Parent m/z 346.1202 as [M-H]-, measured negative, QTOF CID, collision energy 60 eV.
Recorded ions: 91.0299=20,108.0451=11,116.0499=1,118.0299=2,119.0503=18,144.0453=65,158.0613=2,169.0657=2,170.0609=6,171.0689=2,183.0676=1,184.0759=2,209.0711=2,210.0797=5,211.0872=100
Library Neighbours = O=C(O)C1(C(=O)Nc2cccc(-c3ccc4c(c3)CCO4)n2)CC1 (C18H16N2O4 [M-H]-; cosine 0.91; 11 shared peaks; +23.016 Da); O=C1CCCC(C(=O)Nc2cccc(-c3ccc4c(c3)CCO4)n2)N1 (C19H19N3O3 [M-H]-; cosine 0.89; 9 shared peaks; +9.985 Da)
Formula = C20H17N3O3
Fragments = 211.0872 C13H11N2O-, 210.0797 C13H10N2O-, 170.0609 C11H8NO-, 119.0503 C8H7O-, 108.0451 C6H6NO-, 91.0299 C5H3N2-
Smiles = Cc1ccc(C(=O)Nc2cccc(-c3ccc4c(c3)CCO4)n2)c(=O)[nH]1
Name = N-[6-(2,3-dihydro-1-benzofuran-5-yl)pyridin-2-yl]-6-methyl-2-oxo-1,2-dihydropyridine-3-carboxamide
